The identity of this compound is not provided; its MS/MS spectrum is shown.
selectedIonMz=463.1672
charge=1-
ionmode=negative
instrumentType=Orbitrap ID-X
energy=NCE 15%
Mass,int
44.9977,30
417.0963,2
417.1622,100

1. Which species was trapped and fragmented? [M+HCOO]-
2. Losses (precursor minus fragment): CH2O2 (formic acid from the adduct) to 417.1622
3. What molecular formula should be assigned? C25H23FN2O3
4. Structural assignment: c1cc(-c2ccccc2)ccc1CNC(=O)C1CC(O)CN1C(=O)c1ccc(F)cc1
